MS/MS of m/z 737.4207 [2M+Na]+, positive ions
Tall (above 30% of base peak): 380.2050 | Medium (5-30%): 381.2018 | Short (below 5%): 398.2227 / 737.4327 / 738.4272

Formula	C19H27N5O2
Fragments	380.2050 C19H27N5NaO2+
Instrument	Bruker timsTOF Pro 2
Collision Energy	20 eV
Ccs	271.6
